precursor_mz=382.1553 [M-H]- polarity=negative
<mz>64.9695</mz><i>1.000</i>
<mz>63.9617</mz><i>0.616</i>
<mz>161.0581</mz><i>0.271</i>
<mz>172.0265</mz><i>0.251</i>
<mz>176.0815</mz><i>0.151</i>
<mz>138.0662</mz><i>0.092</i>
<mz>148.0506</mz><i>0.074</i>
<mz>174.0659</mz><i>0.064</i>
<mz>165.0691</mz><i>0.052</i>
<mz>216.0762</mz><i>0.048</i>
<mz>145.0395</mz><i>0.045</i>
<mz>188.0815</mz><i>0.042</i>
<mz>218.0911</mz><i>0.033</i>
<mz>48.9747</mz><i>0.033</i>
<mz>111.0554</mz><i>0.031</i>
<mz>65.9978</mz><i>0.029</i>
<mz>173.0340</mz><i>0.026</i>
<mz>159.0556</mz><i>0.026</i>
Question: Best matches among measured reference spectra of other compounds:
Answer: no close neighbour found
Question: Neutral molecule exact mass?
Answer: 383.1627
Question: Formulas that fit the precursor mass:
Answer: C19H22ClN7 (+0.1 ppm), C16H25N5O4S (-0.4 ppm), C11H23ClF5N7 (+0.6 ppm), C20H17N9 (+4.9 ppm); 42 CHNOPSFCl formulas within 5 ppm
Question: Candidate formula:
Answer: C16H25N5O4S
Question: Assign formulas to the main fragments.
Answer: 48.9747 HOS-
Question: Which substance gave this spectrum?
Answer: 5-(4-{[3-(DIMETHYLAMINO)PROPYL]SULFAMOYL}-5-METHYLFURAN-2-YL)-N,N-DIMETHYL-1H-PYRAZOLE-4-CARBOXAMIDE
Question: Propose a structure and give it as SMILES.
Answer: Cc1oc(-c2[nH]ncc2C(=O)N(C)C)cc1S(=O)(=O)NCCCN(C)C
Question: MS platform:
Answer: Orbitrap ID-X
Question: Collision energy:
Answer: 60% (normalized)
